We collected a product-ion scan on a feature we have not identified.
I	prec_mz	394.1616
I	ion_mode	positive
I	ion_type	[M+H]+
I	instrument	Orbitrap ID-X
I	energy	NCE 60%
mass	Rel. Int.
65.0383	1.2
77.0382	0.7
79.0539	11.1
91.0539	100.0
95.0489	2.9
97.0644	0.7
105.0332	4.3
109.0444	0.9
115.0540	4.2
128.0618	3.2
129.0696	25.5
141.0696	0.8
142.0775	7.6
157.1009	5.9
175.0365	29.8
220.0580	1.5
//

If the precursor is [M+H]+, then M = 394.1616 - 1.0073 = 393.1543 Da.
Taking C21H22F3NO3 from the 59 candidates at 5 ppm (-2.2 ppm error, RDBE 10).
Annotated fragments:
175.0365 C8H6F3O+, loss of C13H17NO2
157.1009 C12H13+, loss of C9H10F3NO3
142.0775 C11H10+, loss of C10H13F3NO3
129.0696 C10H9+, loss of C11H14F3NO3
105.0332 C7H5O+, loss of C14H18F3NO2
91.0539 C7H7+, loss of C14H16F3NO3; benzyl/tropylium
79.0539 C6H7+, loss of C15H16F3NO3
Substructure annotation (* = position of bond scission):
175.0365 *Cc1ccc(OC(F)(F)F)cc1
157.1009 *C1CCC(*)(c2ccccc2)CC1
91.0539 *Cc1ccc(*)cc1
79.0539 *c1ccccc1
With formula C21H22F3NO3, the structure that explains the spectrum is O=C(Cc1ccc(OC(F)(F)F)cc1)NC1CCC(O)(c2ccccc2)CC1.
